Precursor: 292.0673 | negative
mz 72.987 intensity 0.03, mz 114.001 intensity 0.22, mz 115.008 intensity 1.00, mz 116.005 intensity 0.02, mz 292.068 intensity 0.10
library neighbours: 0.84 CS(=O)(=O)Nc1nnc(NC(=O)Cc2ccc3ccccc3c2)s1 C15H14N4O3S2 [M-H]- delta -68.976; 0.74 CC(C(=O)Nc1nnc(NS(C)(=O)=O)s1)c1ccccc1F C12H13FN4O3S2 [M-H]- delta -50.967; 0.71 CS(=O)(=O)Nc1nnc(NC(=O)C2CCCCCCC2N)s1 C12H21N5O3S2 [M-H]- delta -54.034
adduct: [M-H]-
candidate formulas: C12H12FN5OS (-0.3 ppm), C6H11F4N5O4 (-0.5 ppm), C15H11N5S (+3.6 ppm), C9H13ClF5N3 (+9.4 ppm); 42 CHNOPSFCl formulas within 10 ppm
formula: C12H12FN5OS
fragments: 115.008 C2H3N4S-, 114.001 C4H4NOS-
rdbe: 9
smiles: Nc1nnc(SC2CCN(c3ccccc3F)C2=O)[nH]1
instrument: Bruker timsTOF Pro 2
collision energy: 20 eV
ccs: 162.8
